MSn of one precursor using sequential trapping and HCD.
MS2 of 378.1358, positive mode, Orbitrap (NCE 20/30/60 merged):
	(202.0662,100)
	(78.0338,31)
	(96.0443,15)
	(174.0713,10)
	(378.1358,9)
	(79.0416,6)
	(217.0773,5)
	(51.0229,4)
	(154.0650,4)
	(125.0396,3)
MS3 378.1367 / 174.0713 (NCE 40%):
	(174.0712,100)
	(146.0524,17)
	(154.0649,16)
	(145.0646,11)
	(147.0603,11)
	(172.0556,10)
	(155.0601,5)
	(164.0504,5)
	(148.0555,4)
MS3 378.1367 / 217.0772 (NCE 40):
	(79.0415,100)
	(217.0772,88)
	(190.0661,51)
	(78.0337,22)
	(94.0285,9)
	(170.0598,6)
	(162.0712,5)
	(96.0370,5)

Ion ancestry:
C20H17FN5O2+, minus C9H8N4O2 gives C11H9FN+
C20H17FN5O2+, minus C8H7N3O gives C12H10FN2O+
{"adduct": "[M+H]+", "formula": "C20H16FN5O2", "smiles": "O=C(Cn1nnc2ccccc21)NCc1ccc(Oc2cccnc2)c(F)c1", "name": "2-(1H-1,2,3-benzotriazol-1-yl)-N-{[3-fluoro-4-(pyridin-3-yloxy)phenyl]methyl}acetamide"}
